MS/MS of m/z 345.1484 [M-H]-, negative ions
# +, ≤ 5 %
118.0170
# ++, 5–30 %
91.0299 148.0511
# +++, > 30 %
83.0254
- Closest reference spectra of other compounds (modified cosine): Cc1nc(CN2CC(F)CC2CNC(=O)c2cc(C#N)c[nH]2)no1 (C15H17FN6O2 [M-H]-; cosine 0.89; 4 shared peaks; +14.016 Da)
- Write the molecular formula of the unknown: C16H19FN6O2
- What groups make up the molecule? amide; tertiary amine; nitrile; pyrrolidine
- Which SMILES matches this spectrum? Cc1nc(CN2CC(F)CC2CN(C)C(=O)c2cc(C#N)c[nH]2)no1
- Instrument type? Bruker timsTOF Pro 2
- Energy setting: 40 eV
- CCS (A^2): 180.0
